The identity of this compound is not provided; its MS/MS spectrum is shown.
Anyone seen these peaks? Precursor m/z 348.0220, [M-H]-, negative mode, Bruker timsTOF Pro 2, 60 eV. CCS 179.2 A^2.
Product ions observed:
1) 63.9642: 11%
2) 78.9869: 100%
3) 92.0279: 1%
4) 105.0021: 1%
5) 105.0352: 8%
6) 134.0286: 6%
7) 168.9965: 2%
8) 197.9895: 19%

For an [M-H]- ion, the uncharged species has mass 348.0220 + 1.0073 = 349.0293 Da.
Accurate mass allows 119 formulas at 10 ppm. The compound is C12H15NO7S2 (+0.8 ppm, 6 rings plus double bonds).
Peak-by-peak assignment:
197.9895 C4H8NO4S2-, loss of C8H6O3
134.0286 C4H8NO2S-, loss of C8H6O5S
105.0352 C7H5O-, loss of C5H9NO6S2
78.9869 CH3O2S-, loss of C11H11NO5S
63.9642 O2S-, loss of C12H14NO5S
Identified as COc1cc(C(=O)O)ccc1S(=O)(=O)N1CCS(=O)(=O)CC1 (molecular formula C12H15NO7S2).
